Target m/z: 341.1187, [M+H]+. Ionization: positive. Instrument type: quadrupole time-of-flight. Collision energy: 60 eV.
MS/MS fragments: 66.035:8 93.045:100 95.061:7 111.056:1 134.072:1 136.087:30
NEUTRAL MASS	340.1106
FRAGMENTS	136.087 C7H10N3+; 95.061 C5H7N2+; 93.045 C5H5N2+
FORMULA	C16H16N6OS
GROUPS	amide; tertiary amine; benzene ring
SMILES	CN(Cc1cnccn1)Cc1nnc(C(=O)Nc2ccccc2)s1
